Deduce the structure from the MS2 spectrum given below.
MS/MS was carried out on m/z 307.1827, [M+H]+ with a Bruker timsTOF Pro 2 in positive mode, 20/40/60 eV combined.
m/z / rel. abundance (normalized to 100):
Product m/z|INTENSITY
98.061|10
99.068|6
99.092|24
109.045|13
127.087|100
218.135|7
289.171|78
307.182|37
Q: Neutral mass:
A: 306.1744
Q: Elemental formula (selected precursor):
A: C17H24FN2O2+
Q: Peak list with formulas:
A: 289.171 C17H22FN2O+; 127.087 C6H11N2O+; 99.092 C5H11N2+
Q: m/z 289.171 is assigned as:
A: C17H22FN2O+
Q: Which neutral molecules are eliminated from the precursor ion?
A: H2O (water) to 289.171
Q: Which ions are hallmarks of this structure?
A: 109.045 = fluorobenzyl
Q: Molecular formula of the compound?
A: C17H23FN2O2
Q: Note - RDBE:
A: 7
Q: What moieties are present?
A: lactam, alcohol, tertiary amine, benzene ring, piperidine, aryl fluoride
Q: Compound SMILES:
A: CN1CCC(N2CCC(O)(Cc3cccc(F)c3)CC2)C1=O
